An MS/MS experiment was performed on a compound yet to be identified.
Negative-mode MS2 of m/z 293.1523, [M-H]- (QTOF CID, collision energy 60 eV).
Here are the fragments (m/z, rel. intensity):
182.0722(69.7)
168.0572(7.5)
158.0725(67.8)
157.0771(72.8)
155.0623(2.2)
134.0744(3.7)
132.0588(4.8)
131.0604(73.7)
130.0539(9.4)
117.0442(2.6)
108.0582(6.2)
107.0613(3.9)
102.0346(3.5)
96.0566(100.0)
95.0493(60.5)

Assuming [M-H]-, what neutral mass results? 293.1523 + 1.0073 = 294.1596 Da.
Accurate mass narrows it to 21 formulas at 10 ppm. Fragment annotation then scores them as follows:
C16H18N6 +1.0 ppm, 98%
C13H19FN6O -2.9 ppm, 84%
C8H22N8O2S +3.2 ppm, 82%
C15H23ClN4 -5.3 ppm, 83%
C9H23N6O3P +9.0 ppm, 70%
Selected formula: C16H18N6 (error +1.0 ppm, RDBE 11).
Explaining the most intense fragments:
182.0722 C11H8N3-, loss of C5H9N3
158.0725 C9H8N3-, loss of C7H9N3
157.0771 C10H9N2-, loss of C6H8N4
131.0604 C8H7N2-, loss of C8H10N4
96.0566 C4H6N3-, loss of C12H11N3
Putative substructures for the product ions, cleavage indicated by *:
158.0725 *Nc1nc2ccccc2nc1C
131.0604 *c1nc2ccccc2nc1*
Name: 3-methyl-N-{2-methyl-5H,6H,7H,8H-[1,2,4]triazolo[1,5-a]pyridin-6-yl}quinoxalin-2-amine; Formula: C16H18N6; SMILES: Cc1nc2n(n1)CC(Nc1nc3ccccc3nc1C)CC2
